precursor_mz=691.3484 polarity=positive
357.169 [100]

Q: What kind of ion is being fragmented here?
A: [2M+Na]+
Q: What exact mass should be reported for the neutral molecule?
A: 334.1794
Q: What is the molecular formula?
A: C20H22N4O
Q: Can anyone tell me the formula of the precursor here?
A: C40H44N8NaO2+
Q: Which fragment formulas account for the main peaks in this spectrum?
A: 357.169 C20H22N4NaO+
Q: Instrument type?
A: Bruker timsTOF Pro 2
Q: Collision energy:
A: stepped 20/40/60 eV
Q: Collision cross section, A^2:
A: 259.3
